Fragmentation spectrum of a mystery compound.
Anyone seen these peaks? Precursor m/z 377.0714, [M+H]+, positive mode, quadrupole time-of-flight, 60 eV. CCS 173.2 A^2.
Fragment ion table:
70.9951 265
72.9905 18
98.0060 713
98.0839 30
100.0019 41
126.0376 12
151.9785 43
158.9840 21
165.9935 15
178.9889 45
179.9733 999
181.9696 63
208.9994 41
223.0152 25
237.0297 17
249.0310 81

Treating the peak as [M+H]+ leaves a neutral of 377.0714 - 1.0073 = 376.0641 Da.
175 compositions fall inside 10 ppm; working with C14H15F3N4OS2 (+0.5 ppm; RDBE 8).
Annotated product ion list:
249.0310 C9H8F3N2OS+, loss of C5H8N2S
208.9994 C6H4F3N2OS+, loss of C8H12N2S
179.9733 C5HF3NOS+, loss of C9H15N3S
178.9889 C5H2F3N2S+, loss of C9H14N2OS
151.9785 C4HF3NS+, loss of C10H15N3OS
98.0060 C4H4NS+, loss of C10H12F3N3OS
Cleaved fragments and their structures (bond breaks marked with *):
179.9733 *C(=O)c1csc(C(F)(F)F)n1
151.9785 *c1csc(C(F)(F)F)n1
98.0060 *Cc1cscn1
Final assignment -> 1-[(1,3-thiazol-4-yl)methyl]-4-[2-(trifluoromethyl)-1,3-thiazole-4-carbonyl]-1,4-diazepane, C14H15F3N4OS2, O=C(c1csc(C(F)(F)F)n1)N1CCCN(Cc2cscn2)CC1
